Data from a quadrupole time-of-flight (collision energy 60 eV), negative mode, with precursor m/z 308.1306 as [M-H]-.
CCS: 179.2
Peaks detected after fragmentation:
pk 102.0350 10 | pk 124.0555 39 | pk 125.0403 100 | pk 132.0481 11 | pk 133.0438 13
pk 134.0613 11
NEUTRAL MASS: 309.1376
PRECURSOR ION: C16H19FNO4-
FRAGMENTS: 134.0613 C8H8NO-; 125.0403 C7H6FO-; 124.0555 C7H7FN-
FORMULA: C16H20FNO4
RDBE: 7
GROUPS: carboxylic acid; amide; benzene ring; aryl fluoride
SMILES: Cc1ccc(F)c(OCC(=O)NC2CCC(C(=O)O)CC2)c1
NAME: 4-[2-(2-fluoro-5-methylphenoxy)acetamido]cyclohexane-1-carboxylic acid
